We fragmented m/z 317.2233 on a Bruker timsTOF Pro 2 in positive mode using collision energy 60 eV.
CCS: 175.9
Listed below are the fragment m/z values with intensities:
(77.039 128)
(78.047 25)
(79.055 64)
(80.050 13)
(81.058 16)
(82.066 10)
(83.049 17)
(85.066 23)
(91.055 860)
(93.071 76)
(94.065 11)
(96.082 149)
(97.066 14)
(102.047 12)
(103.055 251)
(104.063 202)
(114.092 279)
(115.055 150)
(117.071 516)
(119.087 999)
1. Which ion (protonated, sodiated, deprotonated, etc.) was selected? [M+H]+
2. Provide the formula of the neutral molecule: C19H28N2O2
3. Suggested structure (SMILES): Cc1ccccc1C(C)N1CCC(C(O)C(=O)NC2CC2)CC1
4. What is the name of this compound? N-cyclopropyl-2-hydroxy-2-{1-[1-(2-methylphenyl)ethyl]piperidin-4-yl}acetamide
